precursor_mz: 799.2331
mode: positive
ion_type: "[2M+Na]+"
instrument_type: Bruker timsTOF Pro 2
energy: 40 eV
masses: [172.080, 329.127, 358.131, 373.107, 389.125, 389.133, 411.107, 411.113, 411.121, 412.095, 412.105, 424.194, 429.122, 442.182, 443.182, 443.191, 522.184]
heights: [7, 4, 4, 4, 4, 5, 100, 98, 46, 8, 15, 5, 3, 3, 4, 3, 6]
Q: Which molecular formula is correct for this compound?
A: C20H18F2N2O4
Q: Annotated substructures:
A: carboxylic acid; amide; benzene ring; piperidine; aryl fluoride
Q: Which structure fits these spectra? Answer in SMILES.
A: c1cc(NC(=O)c2cc(F)ccc2F)ccc1C(=O)N1CCC(C(=O)O)CC1
Q: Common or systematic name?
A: 1-[4-(2,5-difluorobenzamido)benzoyl]piperidine-4-carboxylic acid
